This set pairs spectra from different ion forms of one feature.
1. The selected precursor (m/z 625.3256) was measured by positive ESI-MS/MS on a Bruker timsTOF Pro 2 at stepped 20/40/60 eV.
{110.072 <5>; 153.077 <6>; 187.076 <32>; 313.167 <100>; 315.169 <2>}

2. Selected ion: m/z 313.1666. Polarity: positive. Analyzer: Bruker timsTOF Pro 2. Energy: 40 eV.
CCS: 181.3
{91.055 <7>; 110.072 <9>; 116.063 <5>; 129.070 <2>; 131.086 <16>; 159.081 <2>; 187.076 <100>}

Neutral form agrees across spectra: 312.1592 from 625.3256 as [2M+H]+, 312.1593 from 313.1666 as [M+H]+.
Deduce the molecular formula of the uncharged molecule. C17H20N4O2
Can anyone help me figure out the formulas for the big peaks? from the [M+H]+ precursor, 187.076 C12H11O2+, 131.086 C10H11+, 116.063 C9H8+, 110.072 C5H8N3+
Any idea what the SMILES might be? CCn1cnnc1CNC(=O)c1oc2c(C)ccc(C)c2c1C
